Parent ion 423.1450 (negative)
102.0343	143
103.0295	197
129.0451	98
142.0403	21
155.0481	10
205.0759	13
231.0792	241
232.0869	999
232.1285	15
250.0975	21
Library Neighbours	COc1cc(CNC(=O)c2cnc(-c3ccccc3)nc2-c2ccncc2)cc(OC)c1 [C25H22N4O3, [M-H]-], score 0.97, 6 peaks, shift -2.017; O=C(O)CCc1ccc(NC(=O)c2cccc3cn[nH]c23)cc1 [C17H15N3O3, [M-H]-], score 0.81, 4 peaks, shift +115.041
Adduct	[M-H]-
Candidate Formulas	C16H30FN4O2PS2 (-2.1 ppm), C25H20N4O3 (-3.0 ppm), C14H25FN6O6S (-4.1 ppm); 103 CHNOPSFCl formulas within 5 ppm
Formula	C25H20N4O3
Name	ETHYL 3-[2-PHENYL-4-(PYRIDIN-4-YL)PYRIMIDINE-5-AMIDO]BENZOATE
Smiles	CCOC(=O)c1cccc(NC(=O)c2cnc(-c3ccccc3)nc2-c2ccncc2)c1
Instrument	Orbitrap ID-X
Collision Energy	NCE 60%
